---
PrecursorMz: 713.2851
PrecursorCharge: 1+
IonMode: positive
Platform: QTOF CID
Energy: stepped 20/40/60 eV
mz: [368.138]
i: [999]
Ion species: [2M+Na]+. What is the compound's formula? C21H19N3O2. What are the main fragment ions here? 368.138 C21H19N3NaO2+.
